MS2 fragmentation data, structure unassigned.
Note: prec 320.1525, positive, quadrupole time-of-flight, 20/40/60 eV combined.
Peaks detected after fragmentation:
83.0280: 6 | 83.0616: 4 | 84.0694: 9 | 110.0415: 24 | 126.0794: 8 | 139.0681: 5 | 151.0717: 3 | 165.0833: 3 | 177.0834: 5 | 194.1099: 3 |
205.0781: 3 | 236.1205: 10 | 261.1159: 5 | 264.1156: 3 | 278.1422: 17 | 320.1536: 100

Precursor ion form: [M+H]+. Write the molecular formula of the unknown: C15H18FN5O2. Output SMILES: CC(=O)NC1(c2nc(C)no2)CCN(Cc2ccc(F)cn2)C1.
